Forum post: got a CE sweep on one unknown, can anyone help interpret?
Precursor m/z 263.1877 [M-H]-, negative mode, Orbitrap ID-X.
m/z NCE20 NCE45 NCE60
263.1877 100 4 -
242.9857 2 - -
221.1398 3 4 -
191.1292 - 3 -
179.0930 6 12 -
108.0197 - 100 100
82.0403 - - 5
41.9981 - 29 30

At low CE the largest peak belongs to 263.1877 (C14H23N4O-); by high CE, 108.0197 (C4H2N3O-) is largest.
What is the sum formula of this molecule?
C14H24N4O
Translate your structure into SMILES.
CC(C)CC(C)n1nccc1NC(=O)N1CC(C)C1
